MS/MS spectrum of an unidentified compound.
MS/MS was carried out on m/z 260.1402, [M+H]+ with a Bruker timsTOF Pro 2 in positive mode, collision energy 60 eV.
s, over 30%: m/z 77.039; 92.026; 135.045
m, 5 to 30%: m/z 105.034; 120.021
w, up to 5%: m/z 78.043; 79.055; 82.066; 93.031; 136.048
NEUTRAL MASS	259.1321
PRECURSOR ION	C14H18N3O2+
FRAGMENTS	105.034 C7H5O+, 79.055 C6H7+, 77.039 C6H5+
DIAGNOSTIC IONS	77.039 = phenyl
FORMULA	C14H17N3O2
RDBE	8
GROUPS	methoxy; secondary amine; benzene ring; piperidine
SMILES	COc1ccccc1-c1nc(C2CCNCC2)no1
NAME	4-[5-(2-methoxyphenyl)-1,2,4-oxadiazol-3-yl]piperidine
